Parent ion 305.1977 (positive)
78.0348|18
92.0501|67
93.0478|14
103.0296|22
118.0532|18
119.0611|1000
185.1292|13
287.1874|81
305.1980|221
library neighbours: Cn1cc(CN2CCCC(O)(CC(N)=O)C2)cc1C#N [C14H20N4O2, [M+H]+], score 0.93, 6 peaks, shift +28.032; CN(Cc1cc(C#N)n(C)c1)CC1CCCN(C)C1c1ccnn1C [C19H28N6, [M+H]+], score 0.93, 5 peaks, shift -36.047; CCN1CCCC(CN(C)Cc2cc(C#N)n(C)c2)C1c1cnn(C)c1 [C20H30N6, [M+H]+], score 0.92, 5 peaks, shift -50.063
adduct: [M+H]+
formula: C16H24N4O2
groups: amide; alcohol; tertiary amine; nitrile; piperidine
smiles: CN(C)C(=O)CC1(O)CCCN(Cc2cc(C#N)n(C)c2)C1
name: 2-{1-[(5-cyano-1-methyl-1H-pyrrol-3-yl)methyl]-3-hydroxypiperidin-3-yl}-N,N-dimethylacetamide
instrument: Bruker timsTOF Pro 2
collision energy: stepped 20/40/60 eV
ccs: 177.1
